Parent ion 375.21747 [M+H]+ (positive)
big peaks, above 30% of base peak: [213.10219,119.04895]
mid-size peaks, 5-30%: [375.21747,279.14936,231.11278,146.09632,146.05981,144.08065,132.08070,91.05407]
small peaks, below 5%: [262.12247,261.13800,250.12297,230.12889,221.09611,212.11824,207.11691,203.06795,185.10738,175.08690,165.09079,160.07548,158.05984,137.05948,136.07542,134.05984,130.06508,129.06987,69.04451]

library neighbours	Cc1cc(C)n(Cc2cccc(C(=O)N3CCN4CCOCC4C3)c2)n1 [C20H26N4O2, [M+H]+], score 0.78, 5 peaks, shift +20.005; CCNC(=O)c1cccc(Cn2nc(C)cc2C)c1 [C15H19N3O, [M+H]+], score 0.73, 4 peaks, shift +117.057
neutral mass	374.2107
candidate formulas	C15H30N6O3S (+0.5 ppm), C19H31FO6 (-0.7 ppm), C23H26N4O (-1.3 ppm), C17H31ClF4N2 (-2.7 ppm), C12H28F2N6O5 (+3.4 ppm); 25 CHNOPSFCl formulas within 5 ppm
formula	C23H26N4O
precursor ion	C23H27N4O+
diagnostic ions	91.05407 = benzyl/tropylium
name	(3S,4R)-1-{3-[(3,5-dimethyl-1H-pyrazol-1-yl)methyl]benzoyl}-4-phenylpyrrolidin-3-amine
smiles	Cc1cc(C)n(Cc2cccc(C(=O)N3CC(N)C(c4ccccc4)C3)c2)n1
instrument	Orbitrap ID-X
collision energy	NCE 30
